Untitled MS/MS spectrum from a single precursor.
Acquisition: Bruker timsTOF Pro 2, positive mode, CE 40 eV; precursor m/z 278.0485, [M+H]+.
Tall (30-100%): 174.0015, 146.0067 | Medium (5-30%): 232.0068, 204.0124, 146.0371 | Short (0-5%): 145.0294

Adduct [M+H]+ -> M = 278.0485 - 1.0073 = 277.0412 Da
Got 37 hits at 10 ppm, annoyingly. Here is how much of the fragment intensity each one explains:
C11H5F2N5O2 +0.3 ppm, 100%
C13H11NO4S +1.2 ppm, 100%
C12H9FN3O2P -1.5 ppm, 100%
C13H9ClFN3O -2.1 ppm, 100%
C8H6F3N5O3 -3.8 ppm, 100%
Candidates C13H11NO4S and C11H5F2N5O2 share identical fragment coverage; final call C13H11NO4S (+1.2 ppm, RDBE 9).
Top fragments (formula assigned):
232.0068 C11H6NO3S+, loss of ethanol (C2H6O)
204.0124 C10H6NO2S+, loss of C3H6O2
174.0015 C9H4NOS+, loss of C4H8O3
146.0067 C8H4NS+, loss of C5H8O4
Portions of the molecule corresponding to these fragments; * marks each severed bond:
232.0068 *C(=O)c1nc(-c2ccc3c(c2)OCO3)cs1
204.0124 *c1nc(-c2ccc3c(c2)OCO3)cs1
Confirmed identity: ethyl 4-(1,3-dioxaindan-5-yl)-1,3-thiazole-2-carboxylate, C13H11NO4S, CCOC(=O)c1nc(-c2ccc3c(c2)OCO3)cs1
